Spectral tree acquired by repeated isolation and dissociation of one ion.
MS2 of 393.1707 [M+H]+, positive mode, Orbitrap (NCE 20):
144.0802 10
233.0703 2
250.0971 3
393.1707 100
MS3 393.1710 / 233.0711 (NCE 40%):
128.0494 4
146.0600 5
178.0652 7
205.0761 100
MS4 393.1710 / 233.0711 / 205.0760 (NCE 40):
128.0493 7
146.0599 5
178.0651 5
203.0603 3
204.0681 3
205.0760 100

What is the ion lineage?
C25H21N4O+, minus C10H12N2 gives C15H9N2O+, minus CO gives C14H9N2+
Formula	C25H20N4O
Smiles	O=C(NCCc1c[nH]c2ccccc12)c1cc(-c2cccnc2)nc2ccccc12
